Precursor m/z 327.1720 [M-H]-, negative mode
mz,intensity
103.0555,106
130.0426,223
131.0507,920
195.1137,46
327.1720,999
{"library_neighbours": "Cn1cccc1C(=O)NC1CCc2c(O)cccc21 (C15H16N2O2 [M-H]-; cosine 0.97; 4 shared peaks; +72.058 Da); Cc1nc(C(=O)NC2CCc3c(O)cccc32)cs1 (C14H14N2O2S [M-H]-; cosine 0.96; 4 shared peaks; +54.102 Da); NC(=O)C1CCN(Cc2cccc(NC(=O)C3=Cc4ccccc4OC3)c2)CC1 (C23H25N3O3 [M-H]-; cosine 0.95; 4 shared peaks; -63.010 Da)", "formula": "C19H24N2O3", "smiles": "C(=O)(NC1CCc2c(O)cccc21)C1CCN(C(=O)C2CC2)CC1", "instrument": "Bruker timsTOF Pro 2", "collision_energy": "stepped 20/40/60 eV", "ccs": "194.8"}
